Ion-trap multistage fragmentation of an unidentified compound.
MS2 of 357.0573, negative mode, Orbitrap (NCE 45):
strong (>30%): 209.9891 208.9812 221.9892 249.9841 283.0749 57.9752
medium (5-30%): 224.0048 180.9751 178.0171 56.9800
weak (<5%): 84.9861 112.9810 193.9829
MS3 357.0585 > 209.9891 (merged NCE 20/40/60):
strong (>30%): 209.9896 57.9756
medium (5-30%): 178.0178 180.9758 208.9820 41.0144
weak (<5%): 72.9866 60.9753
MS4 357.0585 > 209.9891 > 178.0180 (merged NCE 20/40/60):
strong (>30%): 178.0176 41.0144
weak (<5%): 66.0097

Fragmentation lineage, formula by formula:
C17H14ClN4OS- -(C9H9NO)-> C8H5ClN3S- -(S)-> C8H5ClN3-
Question: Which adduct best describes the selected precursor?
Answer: [M-H]-
Question: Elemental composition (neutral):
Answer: C17H15ClN4OS
Question: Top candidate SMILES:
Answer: Cc1ccccc1NC(=O)CSc1n[nH]c(-c2ccc(Cl)cc2)n1
